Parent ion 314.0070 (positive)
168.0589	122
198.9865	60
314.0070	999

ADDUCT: [M+H]+
FORMULA: C10H12BrN5S
GROUPS: pyrazole; aryl bromide
SMILES: Cc1nnc(N2CC(Cn3cc(Br)cn3)C2)s1
INSTRUMENT: Orbitrap ID-X
COLLISION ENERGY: NCE 15
